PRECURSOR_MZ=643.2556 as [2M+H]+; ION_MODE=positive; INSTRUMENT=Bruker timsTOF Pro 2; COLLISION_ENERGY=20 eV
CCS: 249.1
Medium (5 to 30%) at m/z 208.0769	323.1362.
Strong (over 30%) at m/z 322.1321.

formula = C14H16FN5O3
groups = amide, aniline nitrogen, benzene ring, morpholine, aryl fluoride
smiles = C1CN(c2ccc(C(=O)NCc3n[nH]c(=O)[nH]3)cc2F)CCO1
name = 3-fluoro-4-(morpholin-4-yl)-N-[(5-oxo-4,5-dihydro-1H-1,2,4-triazol-3-yl)methyl]benzamide
